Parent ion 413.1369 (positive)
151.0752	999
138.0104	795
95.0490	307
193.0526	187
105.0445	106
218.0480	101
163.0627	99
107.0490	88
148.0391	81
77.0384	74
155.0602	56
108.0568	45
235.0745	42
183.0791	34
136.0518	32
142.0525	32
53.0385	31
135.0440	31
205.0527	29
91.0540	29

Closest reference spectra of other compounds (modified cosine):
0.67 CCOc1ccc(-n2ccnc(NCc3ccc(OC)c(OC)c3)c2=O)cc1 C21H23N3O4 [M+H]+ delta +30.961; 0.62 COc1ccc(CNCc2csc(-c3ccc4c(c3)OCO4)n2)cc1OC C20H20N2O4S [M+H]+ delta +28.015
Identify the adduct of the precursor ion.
[M+H]+
What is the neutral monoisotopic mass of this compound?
412.1302
Elemental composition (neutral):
C21H21ClN4O3
Which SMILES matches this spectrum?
COc1ccc(CC(=O)NN=Cc2c(C)nn(-c3ccccc3)c2Cl)cc1OC
MS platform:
Orbitrap ID-X
Which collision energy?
NCE 60%
